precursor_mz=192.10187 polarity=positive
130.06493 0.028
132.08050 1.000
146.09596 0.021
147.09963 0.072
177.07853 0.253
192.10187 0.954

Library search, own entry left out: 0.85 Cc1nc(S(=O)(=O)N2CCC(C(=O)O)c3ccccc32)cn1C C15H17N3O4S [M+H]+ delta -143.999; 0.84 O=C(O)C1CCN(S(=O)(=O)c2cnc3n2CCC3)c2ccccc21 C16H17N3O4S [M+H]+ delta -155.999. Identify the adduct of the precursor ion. [M+H]+. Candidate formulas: C11H13NO2 (-0.2 ppm), C6H14ClN5 (+4.3 ppm). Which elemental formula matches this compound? C11H13NO2. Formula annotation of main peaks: 177.07853 C10H11NO2+; 132.08050 C9H10N+. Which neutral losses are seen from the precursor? CH3 (a methyl radical) to 177.07853; C2H4O2 (acetic acid) to 132.08050. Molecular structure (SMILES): CN1CCc2cc(CC(=O)O)ccc21. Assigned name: 2-(1-methyl-2,3-dihydro-1H-indol-5-yl)acetic acid. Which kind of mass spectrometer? Orbitrap ID-X. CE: merged NCE 20/45/60.
